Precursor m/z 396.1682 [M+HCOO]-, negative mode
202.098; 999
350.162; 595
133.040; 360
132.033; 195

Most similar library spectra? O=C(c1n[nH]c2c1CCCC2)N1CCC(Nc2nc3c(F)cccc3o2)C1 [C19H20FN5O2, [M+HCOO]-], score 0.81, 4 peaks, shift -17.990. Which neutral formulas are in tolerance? C12H26F4N3O2P (+0.3 ppm), C19H21N5O2 (+1.3 ppm), C17H31Cl2NO2 (-9.1 ppm); 40 CHNOPSFCl formulas within 10 ppm. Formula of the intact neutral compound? C19H21N5O2. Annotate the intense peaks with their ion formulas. 350.162 C19H20N5O2-; 202.098 C11H12N3O-; 133.040 C7H5N2O-. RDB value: 12. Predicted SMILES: C(=O)(NCc1cncc(C)c1)N1CCN(c2nc3ccccc3o2)CC1. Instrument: Bruker timsTOF Pro 2. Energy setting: 20/40/60 eV combined. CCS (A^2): 277.8.
